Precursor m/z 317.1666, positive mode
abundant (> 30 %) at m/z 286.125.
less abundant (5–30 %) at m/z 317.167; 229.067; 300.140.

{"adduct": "[M+H]+", "candidate_formulas": "C10H23ClF2N6O (+1.0 ppm), C18H21FN2O2 (+2.0 ppm), C10H25FN4O4S (+4.0 ppm), C11H18F2N8O (+6.8 ppm); 33 CHNOPSFCl formulas within 10 ppm", "formula": "C18H21FN2O2", "smiles": "COc1ccc(-c2ccc(C(=O)N(C)C(C)CN)c(F)c2)cc1", "instrument": "Bruker timsTOF Pro 2", "collision_energy": "20 eV", "ccs": "182.5"}
